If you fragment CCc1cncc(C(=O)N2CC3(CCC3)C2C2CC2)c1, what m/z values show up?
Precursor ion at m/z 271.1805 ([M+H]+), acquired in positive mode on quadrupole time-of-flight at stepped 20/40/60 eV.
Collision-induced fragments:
#M/Z	Abundance	annotation
271.181	27	C17H23N2O+
163.088	100	C9H11N2O+
151.088	8	C8H11N2O+
148.064	6	C8H8N2O+
136.074	11
135.093	3	C8H11N2+
120.071	4	C7H8N2+
107.074	23	C7H9N+
106.066	15	C7H8N+
93.060	7	C6H7N+
Collision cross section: 172.8
